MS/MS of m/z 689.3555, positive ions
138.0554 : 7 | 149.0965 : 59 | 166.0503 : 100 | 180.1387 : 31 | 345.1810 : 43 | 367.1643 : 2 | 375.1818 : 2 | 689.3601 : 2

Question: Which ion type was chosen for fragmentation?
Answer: [2M+H]+
Question: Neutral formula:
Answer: C19H24N2O4
Question: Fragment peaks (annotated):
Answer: 345.1810 C19H25N2O4+; 180.1387 C11H18NO+; 166.0503 C8H8NO3+; 149.0965 C10H13O+; 138.0554 C7H8NO2+
Question: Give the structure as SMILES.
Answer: COc1c(C)cc(CN(C)C(=O)Cn2c(C)cc(O)cc2=O)cc1C
Question: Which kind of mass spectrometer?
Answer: Bruker timsTOF Pro 2
Question: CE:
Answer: 20/40/60 eV combined
Question: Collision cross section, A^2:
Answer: 255.8
